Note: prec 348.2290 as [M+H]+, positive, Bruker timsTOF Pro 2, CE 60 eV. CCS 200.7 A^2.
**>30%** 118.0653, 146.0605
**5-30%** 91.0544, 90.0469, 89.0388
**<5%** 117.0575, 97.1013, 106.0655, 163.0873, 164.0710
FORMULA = C19H29N3O3
DIAGNOSTIC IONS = 91.0544 = benzyl/tropylium
SMILES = CC1CCC(NC(=O)CNc2ccc(CC(=O)NCCO)cc2)CC1
